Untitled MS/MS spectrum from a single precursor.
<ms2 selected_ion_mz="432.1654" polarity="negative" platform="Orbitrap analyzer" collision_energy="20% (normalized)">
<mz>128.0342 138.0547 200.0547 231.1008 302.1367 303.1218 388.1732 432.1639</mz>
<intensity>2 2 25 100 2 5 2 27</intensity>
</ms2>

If [M-H]- is correct, the neutral compound is 432.1654 + 1.0073 = 433.1727 Da.
We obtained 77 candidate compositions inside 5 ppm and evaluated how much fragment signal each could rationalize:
C16H28N5O7P +0.1 ppm, 100%
C15H24FN7O7 +1.3 ppm, 100%
C22H27NO8 -2.3 ppm, 100%
Parsimony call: C22H27NO8 (-2.3 ppm, RDBE 10) beats C16H28N5O7P, which covers the fragments equally but needs more heteroatom kinds.
Explained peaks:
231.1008 C14H15O3-, loss of C8H11NO5
200.0547 C8H10NO5-, loss of C14H16O3
Structural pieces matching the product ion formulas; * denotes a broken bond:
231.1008 *Oc1ccc2c(CCCC)cc(=O)oc2c1C
200.0547 *C(C)C(=O)NC(CCC(=O)O)C(=O)O
Compound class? Organic acids and derivatives > Carboxylic acids and derivatives
Output: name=EiM07-16994; formula=C22H27NO8; smiles=CCCCc1cc(=O)oc2c(C)c(OC(C)C(=O)NC(CCC(=O)O)C(=O)O)ccc12
